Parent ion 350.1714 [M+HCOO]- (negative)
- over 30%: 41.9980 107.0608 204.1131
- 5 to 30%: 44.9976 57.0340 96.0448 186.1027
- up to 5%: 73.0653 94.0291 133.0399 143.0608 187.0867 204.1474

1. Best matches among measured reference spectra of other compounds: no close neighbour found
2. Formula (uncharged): C16H23N3O3
3. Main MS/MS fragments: 204.1131 C11H14N3O-; 107.0608 C6H7N2-; 41.9980 CNO-
4. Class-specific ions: 41.9980 = cyanate
5. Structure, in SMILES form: O(C(=O)N1CCC(C(=O)Nc2ccccc2N)C1)C(C)(C)C
6. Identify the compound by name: tert-butyl 3-[(2-aminophenyl)carbamoyl]pyrrolidine-1-carboxylate
7. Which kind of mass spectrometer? Orbitrap ID-X
8. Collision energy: NCE 60%
